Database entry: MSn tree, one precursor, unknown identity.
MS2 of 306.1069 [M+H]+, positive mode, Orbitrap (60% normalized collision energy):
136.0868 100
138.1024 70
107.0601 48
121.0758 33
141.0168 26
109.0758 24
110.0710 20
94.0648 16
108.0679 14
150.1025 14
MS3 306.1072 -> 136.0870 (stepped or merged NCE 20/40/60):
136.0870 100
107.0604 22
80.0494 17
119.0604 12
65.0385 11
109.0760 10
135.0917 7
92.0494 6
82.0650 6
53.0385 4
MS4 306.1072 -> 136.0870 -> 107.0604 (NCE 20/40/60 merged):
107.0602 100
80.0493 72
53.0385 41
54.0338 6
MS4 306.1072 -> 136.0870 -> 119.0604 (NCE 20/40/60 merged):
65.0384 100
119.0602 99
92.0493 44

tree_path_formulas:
C15H17FN3OS+ -(C8H7FOS)-> C7H10N3+ -(CH3N)-> C6H7N2+
C15H17FN3OS+ -(C8H7FOS)-> C7H10N3+ -(H3N)-> C7H7N2+
Formula: C15H16FN3OS
Smiles: Cn1nc2c(c1NC(=O)CSc1ccc(F)cc1)CCC2
